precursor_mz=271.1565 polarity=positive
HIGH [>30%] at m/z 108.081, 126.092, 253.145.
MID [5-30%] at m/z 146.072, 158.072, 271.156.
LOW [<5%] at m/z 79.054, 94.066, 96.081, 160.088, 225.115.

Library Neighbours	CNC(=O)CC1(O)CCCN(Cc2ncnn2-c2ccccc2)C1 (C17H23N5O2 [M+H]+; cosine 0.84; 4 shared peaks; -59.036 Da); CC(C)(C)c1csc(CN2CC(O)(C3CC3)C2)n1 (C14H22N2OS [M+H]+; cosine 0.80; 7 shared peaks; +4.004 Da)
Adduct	[M+H]+
Candidate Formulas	C15H18N4O (+4.3 ppm), C10H24FN2O3P (-6.0 ppm), C12H22N4OS (-8.2 ppm), C14H22O5 (+9.3 ppm); 14 CHNOPSFCl formulas within 10 ppm
Formula	C15H18N4O
Precursor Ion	C15H19N4O+
Groups	alcohol; tertiary amine; benzene ring; pyrrolidine
Smiles	c1cccc(-n2ncnc2CN2CC(O)C3(CC3)C2)c1
Instrument	Bruker timsTOF Pro 2
Collision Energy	20 eV
Ccs	166.1
